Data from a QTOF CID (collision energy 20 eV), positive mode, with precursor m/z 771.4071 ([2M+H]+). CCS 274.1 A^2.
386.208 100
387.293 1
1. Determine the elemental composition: C21H27N3O4
2. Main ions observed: 386.208 C21H28N3O4+
